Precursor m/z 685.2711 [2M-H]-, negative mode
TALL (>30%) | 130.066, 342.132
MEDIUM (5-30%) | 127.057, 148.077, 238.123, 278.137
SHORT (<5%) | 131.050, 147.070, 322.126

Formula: C17H20F3NO3
Fragments: 278.137 C16H18F2NO-; 148.077 C9H10NO-; 130.066 C9H8N-
Smiles: O=C(CCc1ccc(C(=O)O)cc1)NC1CCCCC1C(F)(F)F
Instrument: Bruker timsTOF Pro 2
Collision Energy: 60 eV
Ccs: 245.1
